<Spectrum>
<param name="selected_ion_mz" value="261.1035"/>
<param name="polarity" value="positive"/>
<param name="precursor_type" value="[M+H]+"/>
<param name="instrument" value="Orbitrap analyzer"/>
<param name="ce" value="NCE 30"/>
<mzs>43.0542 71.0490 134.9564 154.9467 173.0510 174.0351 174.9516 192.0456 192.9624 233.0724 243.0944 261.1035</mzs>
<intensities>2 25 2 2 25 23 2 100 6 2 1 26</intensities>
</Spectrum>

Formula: C14H13FN2O2
Groups: amide; benzene ring; pyridine; aryl fluoride
Smiles: c1(F)cc(C(=O)NC2CCOC2)c2ncccc2c1
